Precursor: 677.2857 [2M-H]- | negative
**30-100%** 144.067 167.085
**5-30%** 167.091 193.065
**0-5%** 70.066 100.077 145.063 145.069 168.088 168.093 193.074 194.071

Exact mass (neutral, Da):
339.1471
Suggest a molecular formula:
C20H21NO4
Which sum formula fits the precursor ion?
C40H41N2O8-
Contained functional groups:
carboxylic acid, amide, benzene ring, morpholine
In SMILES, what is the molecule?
c1cccc(-c2ccc(CC(=O)N3CCOC(CC(=O)O)C3)cc2)c1
Name:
2-[4-(2-{[1,1'-biphenyl]-4-yl}acetyl)morpholin-2-yl]acetic acid
Instrument:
Bruker timsTOF Pro 2
Which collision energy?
60 eV
CCS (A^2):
253.7
